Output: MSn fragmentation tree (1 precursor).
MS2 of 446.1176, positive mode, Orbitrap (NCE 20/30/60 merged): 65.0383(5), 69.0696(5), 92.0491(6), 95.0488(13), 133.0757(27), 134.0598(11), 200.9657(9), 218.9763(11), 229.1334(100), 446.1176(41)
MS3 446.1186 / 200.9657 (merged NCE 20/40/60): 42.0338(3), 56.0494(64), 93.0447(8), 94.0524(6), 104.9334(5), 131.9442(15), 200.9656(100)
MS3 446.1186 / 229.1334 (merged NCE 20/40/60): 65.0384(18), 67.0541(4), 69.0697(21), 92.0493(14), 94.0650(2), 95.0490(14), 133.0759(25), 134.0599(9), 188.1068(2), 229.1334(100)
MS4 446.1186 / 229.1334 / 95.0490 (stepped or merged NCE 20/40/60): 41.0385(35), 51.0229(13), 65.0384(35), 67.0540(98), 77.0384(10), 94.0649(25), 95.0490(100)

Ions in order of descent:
C20H25BrN5O2+, minus C14H19N3O gives C6H6BrN2O+
C20H25BrN5O2+, minus C6H8BrN3O gives C14H17N2O+, minus C8H10N2 gives C6H7O+
Adduct:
[M+H]+
What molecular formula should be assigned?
C20H24BrN5O2
Compound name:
N-(4-{N-[(4-bromo-1,5-dimethyl-1H-pyrazol-3-yl)carbonyl]ethanehydrazonoyl}phenyl)cyclopentanecarboxamide
Report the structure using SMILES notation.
CC(=NNC(=O)c1nn(C)c(C)c1Br)c1ccc(NC(=O)C2CCCC2)cc1
